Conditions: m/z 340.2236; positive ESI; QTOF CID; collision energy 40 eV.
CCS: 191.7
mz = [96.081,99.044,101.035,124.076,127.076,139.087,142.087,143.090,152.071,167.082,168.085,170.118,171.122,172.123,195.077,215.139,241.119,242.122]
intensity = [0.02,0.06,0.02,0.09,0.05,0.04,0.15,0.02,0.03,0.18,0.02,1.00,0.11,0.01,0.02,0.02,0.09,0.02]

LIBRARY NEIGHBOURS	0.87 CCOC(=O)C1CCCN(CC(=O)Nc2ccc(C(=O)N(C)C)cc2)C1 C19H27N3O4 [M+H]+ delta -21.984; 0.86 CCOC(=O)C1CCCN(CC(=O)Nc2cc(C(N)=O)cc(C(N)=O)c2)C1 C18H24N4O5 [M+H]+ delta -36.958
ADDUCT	[M+H]+
NEUTRAL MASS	339.2158
CANDIDATE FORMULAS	C17H29N3O4 (+1.5 ppm), C20H28F3N (-3.1 ppm), C12H30ClN7O2 (+4.0 ppm), C18H30FN3S (+5.5 ppm), C14H33N3O4S (-8.4 ppm); 23 CHNOPSFCl formulas within 10 ppm
FORMULA	C17H29N3O4
GROUPS	ester; amide; imide; tertiary amine; urea; piperidine
SMILES	CCOC(=O)C1CCCN(CC(=O)NC(=O)NC2CCCCC2)C1
